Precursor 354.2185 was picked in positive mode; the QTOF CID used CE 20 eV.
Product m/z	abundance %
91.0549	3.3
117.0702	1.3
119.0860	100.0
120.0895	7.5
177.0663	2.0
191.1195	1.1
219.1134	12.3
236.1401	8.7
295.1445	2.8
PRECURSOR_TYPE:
[M+H]+
What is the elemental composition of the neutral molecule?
C21H27N3O2
Annotation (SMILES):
CCCNC(=O)c1cccc(CNC(=O)NCc2ccc(CC)cc2)c1
What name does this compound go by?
3-[({[(4-ethylphenyl)methyl]carbamoyl}amino)methyl]-N-propylbenzamide
